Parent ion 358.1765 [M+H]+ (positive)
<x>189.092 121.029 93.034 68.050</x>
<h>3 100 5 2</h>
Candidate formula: C19H23N3O4
Q: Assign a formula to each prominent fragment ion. 189.092 C12H13O2+; 121.029 C7H5O2+; 93.034 C6H5O+
Calculate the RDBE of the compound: 10
Best-matching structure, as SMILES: Cc1nnc(C2CC(O)CN2C(=O)c2ccc(OC3CCCC3)cc2)o1
Which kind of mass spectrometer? Bruker timsTOF Pro 2
Which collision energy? 40 eV
Collision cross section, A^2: 192.8
